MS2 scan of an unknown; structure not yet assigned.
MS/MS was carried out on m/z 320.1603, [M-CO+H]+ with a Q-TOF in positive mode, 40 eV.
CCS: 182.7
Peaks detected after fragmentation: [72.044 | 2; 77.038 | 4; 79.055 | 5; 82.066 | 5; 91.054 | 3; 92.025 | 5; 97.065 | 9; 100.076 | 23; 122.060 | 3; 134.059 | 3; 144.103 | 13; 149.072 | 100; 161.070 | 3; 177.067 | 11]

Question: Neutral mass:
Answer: 347.1481
Question: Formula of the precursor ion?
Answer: C16H22N3O4+
Question: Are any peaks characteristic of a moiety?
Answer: 91.054 = benzyl/tropylium; 77.038 = phenyl
Question: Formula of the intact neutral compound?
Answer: C17H21N3O5
Question: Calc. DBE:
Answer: 9
Question: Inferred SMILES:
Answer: Cn1cc(OC2COCC2NC(=O)COc2ccc(CO)cc2)cn1
